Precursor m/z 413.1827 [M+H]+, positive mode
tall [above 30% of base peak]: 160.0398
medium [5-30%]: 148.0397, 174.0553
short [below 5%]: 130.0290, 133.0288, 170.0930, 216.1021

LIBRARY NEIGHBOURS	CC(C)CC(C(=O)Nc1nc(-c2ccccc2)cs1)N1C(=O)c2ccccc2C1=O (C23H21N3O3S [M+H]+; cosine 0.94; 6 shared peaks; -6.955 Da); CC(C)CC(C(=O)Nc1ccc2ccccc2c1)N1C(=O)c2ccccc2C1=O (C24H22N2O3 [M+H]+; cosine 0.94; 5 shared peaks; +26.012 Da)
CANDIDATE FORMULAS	C20H32Cl2F2O2 (+1.7 ppm), C21H24N4O5 (+1.8 ppm), C20H35Cl2FOS (-3.8 ppm), C20H28O9 (+5.1 ppm), C11H25ClF4N8O2 (+7.1 ppm); 134 CHNOPSFCl formulas within 10 ppm
FORMULA	C21H24N4O5
RDBE	12
SMILES	CC(C)CC(C(=O)N1CCC2(CC1)NC(=O)NC2=O)N1C(=O)c2ccccc2C1=O
INSTRUMENT	Bruker timsTOF Pro 2
COLLISION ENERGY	40 eV
CCS	199.7
